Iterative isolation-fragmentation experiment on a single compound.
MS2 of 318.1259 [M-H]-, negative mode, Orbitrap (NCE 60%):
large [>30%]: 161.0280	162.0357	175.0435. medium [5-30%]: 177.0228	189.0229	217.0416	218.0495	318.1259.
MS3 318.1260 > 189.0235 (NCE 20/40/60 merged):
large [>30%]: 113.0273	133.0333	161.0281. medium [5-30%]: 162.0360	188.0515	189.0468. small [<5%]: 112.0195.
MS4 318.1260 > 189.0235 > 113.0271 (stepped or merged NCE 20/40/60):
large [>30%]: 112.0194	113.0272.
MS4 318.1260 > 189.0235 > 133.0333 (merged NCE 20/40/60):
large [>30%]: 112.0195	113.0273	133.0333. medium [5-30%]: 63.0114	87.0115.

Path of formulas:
C16H17FN3O3- -(C6H13N2O)-> C10H4FNO2- -(C2HFO2)-> C8H3N-
C16H17FN3O3- -(C6H13N2O)-> C10H4FNO2- -(C2O2)-> C8H4FN-
Molecular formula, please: C16H18FN3O3
Connectivity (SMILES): c1(C(=O)NCCN2CCOCC2)c[nH]c2c(F)cccc2c1=O
